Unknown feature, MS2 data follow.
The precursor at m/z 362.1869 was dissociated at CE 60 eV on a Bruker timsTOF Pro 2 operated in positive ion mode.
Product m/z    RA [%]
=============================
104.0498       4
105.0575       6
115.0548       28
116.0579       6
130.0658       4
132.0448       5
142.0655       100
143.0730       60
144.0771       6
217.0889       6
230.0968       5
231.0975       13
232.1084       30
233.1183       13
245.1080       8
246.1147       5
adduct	[M+H]+
neutral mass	361.1790
formula	C22H23N3O2
smiles	Cc1ccc(C(=O)N2CCOCC2)cc1NCc1cnc2ccccc2c1
